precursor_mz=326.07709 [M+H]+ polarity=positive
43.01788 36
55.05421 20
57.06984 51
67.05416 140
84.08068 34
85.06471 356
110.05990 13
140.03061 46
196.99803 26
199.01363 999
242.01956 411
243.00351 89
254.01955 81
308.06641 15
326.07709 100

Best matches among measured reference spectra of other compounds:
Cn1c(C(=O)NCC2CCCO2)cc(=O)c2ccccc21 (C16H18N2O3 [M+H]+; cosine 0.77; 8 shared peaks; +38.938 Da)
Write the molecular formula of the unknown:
C14H13F2N3O2S
Label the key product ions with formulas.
254.01955 C10H6F2N3OS+, 242.01956 C9H6F2N3OS+, 199.01363 C8H5F2N2S+, 85.06471 C5H9O+, 84.08068 C5H10N+, 67.05416 C5H7+, 57.06984 C4H9+, 43.01788 C2H3O+
Interpret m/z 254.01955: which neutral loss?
C4H8O
Diagnostic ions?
57.06984 = butyl cation
Hydrogen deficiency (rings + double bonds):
9
Groups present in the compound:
amide; benzene ring; aryl fluoride
Structure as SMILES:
O=C(NCC1CCCO1)c1nnc(-c2c(F)cccc2F)s1
Instrument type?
Orbitrap ID-X
Which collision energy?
30% (normalized)
